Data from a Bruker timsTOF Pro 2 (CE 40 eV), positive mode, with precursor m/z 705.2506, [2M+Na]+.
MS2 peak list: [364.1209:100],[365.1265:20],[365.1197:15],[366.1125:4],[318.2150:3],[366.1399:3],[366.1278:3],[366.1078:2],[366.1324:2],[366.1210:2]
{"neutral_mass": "341.1310", "formula": "C17H19N5OS", "fragments": "364.1209 C17H19N5NaOS+", "groups": "amide, tertiary amine, pyridine, thiophene, pyrazole", "smiles": "Cc1nn(C)c2ncc(NC(=O)CN3CCc4sccc4C3)cc12"}
